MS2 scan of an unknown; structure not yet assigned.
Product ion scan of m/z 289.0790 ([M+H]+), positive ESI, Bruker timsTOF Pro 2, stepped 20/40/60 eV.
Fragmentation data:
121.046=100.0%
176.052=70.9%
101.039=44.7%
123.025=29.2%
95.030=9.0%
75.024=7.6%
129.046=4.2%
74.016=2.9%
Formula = C15H10F2N2O2
Smiles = O=c1ccc(F)cn1Cc1ncc(-c2ccccc2F)o1
Name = 5-fluoro-1-{[5-(2-fluorophenyl)-1,3-oxazol-2-yl]methyl}-1,2-dihydropyridin-2-one
